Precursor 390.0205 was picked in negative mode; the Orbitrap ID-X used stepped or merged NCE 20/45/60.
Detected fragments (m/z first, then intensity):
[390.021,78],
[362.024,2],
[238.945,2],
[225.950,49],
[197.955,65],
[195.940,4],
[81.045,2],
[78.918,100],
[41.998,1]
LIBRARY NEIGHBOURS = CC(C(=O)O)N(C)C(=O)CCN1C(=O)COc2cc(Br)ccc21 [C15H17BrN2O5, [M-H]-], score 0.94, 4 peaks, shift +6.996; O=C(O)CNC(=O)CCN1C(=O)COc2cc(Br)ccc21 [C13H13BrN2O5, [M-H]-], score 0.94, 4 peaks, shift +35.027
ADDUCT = [M-H]-
NEUTRAL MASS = 391.0280
FORMULA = C15H14BrN5O3
FRAGMENTS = 225.950 C8H5BrNO2-, 197.955 C7H5BrNO-, 195.940 C7H3BrNO-, 78.918 Br-
GROUPS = amide; lactam; benzene ring; aryl bromide
SMILES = O=C1COc2cc(Br)cc(C(=O)NCc3nncn3C3CC3)c2N1
